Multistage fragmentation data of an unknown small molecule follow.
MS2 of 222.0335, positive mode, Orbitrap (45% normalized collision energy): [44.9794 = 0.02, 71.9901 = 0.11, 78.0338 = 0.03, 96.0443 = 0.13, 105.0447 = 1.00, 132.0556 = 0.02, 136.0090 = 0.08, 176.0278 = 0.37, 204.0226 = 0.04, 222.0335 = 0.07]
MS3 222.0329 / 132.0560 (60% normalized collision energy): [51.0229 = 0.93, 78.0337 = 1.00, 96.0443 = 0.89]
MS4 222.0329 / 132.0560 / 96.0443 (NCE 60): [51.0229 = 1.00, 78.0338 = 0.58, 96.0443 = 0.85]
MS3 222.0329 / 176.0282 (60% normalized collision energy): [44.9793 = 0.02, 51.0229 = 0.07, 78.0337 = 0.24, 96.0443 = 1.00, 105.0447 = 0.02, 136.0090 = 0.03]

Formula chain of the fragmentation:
C9H8N3O2S+, minus CH2O2 gives C8H6N3S+
- Which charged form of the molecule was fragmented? [M+H]+
- Predicted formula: C9H7N3O2S
- Identify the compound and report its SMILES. O=C(O)c1csc(Nc2ccccn2)n1
